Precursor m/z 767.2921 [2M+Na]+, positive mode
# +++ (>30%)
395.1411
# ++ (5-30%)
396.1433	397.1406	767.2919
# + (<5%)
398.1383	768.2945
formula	C20H24N2O3S
instrument	Bruker timsTOF Pro 2
collision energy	20 eV
ccs	274.3
